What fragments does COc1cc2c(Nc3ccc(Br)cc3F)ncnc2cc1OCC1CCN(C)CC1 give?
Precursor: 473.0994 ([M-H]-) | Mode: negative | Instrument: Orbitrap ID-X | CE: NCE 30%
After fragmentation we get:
strong (>30%): 453.0919 [C22H22BrN4O2-] 340.9794 [C15H8BrN3O2-]
medium (5-30%): 339.9717 [C15H7BrN3O2-] 325.9560 [C14H5BrN3O2-] 78.9184 [Br-]
weak (<5%): 473.0985 [C22H23BrFN4O2-] 341.9870 [C15H9BrN3O2-] 326.9637 [C14H6BrN3O2-] 311.9770 [C14H7BrN3O-] 261.0535
